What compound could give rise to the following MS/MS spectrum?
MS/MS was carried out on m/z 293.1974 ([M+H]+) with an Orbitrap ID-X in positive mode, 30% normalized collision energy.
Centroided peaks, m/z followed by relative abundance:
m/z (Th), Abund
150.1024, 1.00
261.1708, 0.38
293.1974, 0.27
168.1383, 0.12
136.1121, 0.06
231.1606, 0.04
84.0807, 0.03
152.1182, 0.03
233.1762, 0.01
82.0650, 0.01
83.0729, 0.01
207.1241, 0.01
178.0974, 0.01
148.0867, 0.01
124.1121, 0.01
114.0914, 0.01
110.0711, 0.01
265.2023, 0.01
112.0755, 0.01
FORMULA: C15H24N4O2
SMILES: COC1CCCN(C2CCCN(c3cnn(C)c3)C2=O)C1
